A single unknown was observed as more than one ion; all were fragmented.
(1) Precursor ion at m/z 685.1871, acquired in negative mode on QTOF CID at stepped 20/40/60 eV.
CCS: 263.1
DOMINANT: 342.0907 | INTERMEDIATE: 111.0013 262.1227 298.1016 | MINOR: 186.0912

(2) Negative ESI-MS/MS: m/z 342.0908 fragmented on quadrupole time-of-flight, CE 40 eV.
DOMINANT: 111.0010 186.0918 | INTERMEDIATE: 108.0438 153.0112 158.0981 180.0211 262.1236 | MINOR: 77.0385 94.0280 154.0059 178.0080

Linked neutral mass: 343.0972 from 685.1871 as [2M-H]-, 343.0981 from 342.0908 as [M-H]-
Write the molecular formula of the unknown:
C19H18ClNO3
Which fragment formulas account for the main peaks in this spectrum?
from the [M-H]- precursor, 262.1236 C18H16NO-; 186.0918 C12H12NO-; 180.0211 C9H7ClNO-; 153.0112 C8H6ClO-; 111.0010 C6H4Cl-
What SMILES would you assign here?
O=C(O)c1ccccc1C1CCN(C(=O)c2ccc(Cl)cc2)CC1
